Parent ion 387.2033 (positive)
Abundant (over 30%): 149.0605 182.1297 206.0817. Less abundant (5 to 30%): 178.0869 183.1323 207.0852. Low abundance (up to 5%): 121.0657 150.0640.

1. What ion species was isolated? [M+H]+
2. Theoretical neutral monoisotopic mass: 386.1954
3. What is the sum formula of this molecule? C20H26N4O4
4. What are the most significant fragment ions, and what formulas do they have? 206.0817 C11H12NO3+; 182.1297 C9H16N3O+; 178.0869 C10H12NO2+; 149.0605 C9H9O2+
5. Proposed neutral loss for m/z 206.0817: C9H15N3O
6. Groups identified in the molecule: amide, benzene ring, piperidine
7. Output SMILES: CCOc1ccccc1C(=O)NCC(=O)N1CCC(C)(c2nc(C)no2)CC1
8. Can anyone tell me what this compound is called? 2-ethoxy-N-{2-[4-methyl-4-(3-methyl-1,2,4-oxadiazol-5-yl)piperidin-1-yl]-2-oxoethyl}benzamide
9. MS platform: Bruker timsTOF Pro 2
10. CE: 20 eV
11. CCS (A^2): 195.3
